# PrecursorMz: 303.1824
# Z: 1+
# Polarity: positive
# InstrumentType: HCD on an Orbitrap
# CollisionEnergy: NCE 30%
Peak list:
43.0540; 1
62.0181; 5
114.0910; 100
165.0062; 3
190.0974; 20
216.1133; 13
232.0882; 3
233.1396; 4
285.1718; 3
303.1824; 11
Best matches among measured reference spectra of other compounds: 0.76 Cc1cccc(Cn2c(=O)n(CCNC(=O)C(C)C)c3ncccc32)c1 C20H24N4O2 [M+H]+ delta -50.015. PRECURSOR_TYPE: [M+H]+. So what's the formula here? C16H22N4O2. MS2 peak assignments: 233.1396 C12H17N4O+, 216.1133 C12H14N3O+, 190.0974 C10H12N3O+. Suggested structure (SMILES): c1cccc2c1nc(NCCNC(=O)C(C)C)c(=O)n2CC.
